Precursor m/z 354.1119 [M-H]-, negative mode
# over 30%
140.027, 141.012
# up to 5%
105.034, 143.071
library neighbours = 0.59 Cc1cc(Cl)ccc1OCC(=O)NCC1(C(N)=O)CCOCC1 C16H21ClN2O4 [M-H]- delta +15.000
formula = C17H22ClNO5
fragments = 141.012 C7H6ClO-; 140.027 C7H7ClN-
rdbe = 7
smiles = O1CCC(C(CNC(=O)COc2ccc(Cl)c(C)c2)C(=O)O)CC1
instrument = Bruker timsTOF Pro 2
collision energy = 60 eV
ccs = 181.8
